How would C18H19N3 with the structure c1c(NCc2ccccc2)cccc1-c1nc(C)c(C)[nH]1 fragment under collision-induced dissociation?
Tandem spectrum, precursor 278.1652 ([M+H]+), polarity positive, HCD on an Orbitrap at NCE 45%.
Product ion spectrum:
s (30-100%) | 187.110 [C11H13N3+]
m (5-30%) | 160.099 278.166 [C18H20N3+]
w (0-5%) | 84.080 91.054 [C7H7+] 186.102 [C11H12N3+]
